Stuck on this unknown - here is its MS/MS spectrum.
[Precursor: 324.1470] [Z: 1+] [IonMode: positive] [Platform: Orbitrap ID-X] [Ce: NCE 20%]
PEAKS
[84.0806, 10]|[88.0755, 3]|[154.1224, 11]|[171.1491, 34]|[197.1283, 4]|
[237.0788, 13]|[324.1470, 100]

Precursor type [M+H]+; M(neutral) = 324.1470 - 1.0073 = 323.1397 Da.
The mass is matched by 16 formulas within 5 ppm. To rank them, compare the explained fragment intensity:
C15H22N3O3P -0.5 ppm, 100%
C16H22ClN3O2 -1.0 ppm, 100%
C14H18FN5O3 +1.1 ppm, 100%
C11H19F2N5O4 -2.4 ppm, 100%
Same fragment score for C16H22ClN3O2 and C15H22N3O3P; reported formula C16H22ClN3O2 (error -1.0 ppm, RDBE 7).
Here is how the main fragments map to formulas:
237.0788 C12H14ClN2O+, loss of morpholine (C4H9NO)
197.1283 C10H17N2O2+, loss of C6H6ClN
171.1491 C9H19N2O+, loss of C7H4ClNO
154.1224 C9H16NO+, loss of C7H7ClN2O
84.0806 C5H10N+, loss of C11H13ClN2O2
The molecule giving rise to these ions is c1(Cl)ccccc1NC(=O)NCC1(N2CCOCC2)CCC1 (C16H22ClN3O2).
